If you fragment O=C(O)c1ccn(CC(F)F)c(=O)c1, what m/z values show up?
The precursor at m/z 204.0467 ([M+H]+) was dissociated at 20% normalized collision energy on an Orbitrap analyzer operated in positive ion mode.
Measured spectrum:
204.047   999 C8H8F2NO3+
184.040   105 C8H7FNO3+
